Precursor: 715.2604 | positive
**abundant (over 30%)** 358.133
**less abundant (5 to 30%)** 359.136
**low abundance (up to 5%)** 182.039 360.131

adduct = [2M+H]+
formula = C17H19N5O2S
groups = amide, thioether, benzene ring
smiles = O=C(CSc1nncn1C1CC1)Nc1cccc(C(=O)NC2CC2)c1
instrument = Bruker timsTOF Pro 2
collision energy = 20 eV
ccs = 254.4
